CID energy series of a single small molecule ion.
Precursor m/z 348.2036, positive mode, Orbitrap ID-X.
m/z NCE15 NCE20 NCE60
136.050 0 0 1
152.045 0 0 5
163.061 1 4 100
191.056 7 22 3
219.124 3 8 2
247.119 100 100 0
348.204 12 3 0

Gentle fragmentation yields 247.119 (C12H15N4O2+) as the main ion, while stronger fragmentation makes 163.061 (C7H7N4O+) the main ion.
{"adduct": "[M+H]+", "fragments": "247.119 C12H15N4O2+, 191.056 C8H7N4O2+, 163.061 C7H7N4O+", "formula": "C17H25N5O3", "smiles": "Cc1nn(CC(=O)NCC2CCCO2)c(=O)c2c1cnn2C(C)(C)C"}
